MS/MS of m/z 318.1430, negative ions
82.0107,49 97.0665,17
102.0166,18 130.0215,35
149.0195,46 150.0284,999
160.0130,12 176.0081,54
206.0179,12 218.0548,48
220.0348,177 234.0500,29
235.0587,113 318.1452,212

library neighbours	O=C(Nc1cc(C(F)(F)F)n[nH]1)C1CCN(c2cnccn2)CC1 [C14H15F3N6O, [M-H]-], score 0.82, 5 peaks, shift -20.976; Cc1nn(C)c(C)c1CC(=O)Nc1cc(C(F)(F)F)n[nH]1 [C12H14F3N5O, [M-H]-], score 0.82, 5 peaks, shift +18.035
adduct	[M-H]-
formula	C14H20F3N3O2
fragments	220.0348 C7H5F3N3O2-; 176.0081 C5HF3N3O-; 150.0284 C4H3F3N3-
smiles	CCC(OC1CCCCC1)C(=O)Nc1cc(C(F)(F)F)n[nH]1
instrument	Bruker timsTOF Pro 2
collision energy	40 eV
ccs	175.3
